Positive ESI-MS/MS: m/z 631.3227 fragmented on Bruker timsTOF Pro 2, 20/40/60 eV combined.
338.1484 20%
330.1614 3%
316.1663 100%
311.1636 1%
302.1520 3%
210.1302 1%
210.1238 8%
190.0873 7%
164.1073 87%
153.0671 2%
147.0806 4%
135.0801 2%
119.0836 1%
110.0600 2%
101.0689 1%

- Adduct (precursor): [2M+H]+
- Monoisotopic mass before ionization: 315.1583
- Give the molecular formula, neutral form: C17H21N3O3
- Assign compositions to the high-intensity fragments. 316.1663 C17H22N3O3+; 210.1238 C10H16N3O2+; 190.0873 C11H12NO2+; 164.1073 C10H14NO+; 147.0806 C10H11O+
- Output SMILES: Cc1cc(CCNC(=O)N2Cc3ccccc3OCC2C)on1
